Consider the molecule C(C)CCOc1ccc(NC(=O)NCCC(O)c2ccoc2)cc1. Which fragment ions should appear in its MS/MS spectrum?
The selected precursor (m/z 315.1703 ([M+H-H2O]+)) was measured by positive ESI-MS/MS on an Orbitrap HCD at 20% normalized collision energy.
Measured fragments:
-----
	79.0538;86 C6H7+
	105.0331;101 C7H5O+
	106.0645;96 C7H8N+
	107.0486;841 C7H7O+
	124.0752;596 C7H10NO+
	151.0750;90
	209.1285;81 C11H17N2O2+
	221.1285;999 C12H17N2O2+
	271.1556;111
	315.1719;477
-----
